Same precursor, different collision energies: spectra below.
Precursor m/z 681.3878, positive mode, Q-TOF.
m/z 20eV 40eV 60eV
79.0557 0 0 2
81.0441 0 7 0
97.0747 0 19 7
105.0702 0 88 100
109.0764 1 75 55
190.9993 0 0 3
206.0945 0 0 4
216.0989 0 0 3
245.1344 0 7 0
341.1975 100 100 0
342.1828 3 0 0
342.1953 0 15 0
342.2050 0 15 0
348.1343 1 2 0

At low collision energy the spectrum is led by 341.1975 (C19H25N4O2+); at high energy, 105.0702 (C8H9+) takes over.
ADDUCT	[2M+H]+
FORMULA	C19H24N4O2
SMILES	c1cc(CN2CC(C(=O)NCc3cnn(CC)c3)CC2=O)ccc1C
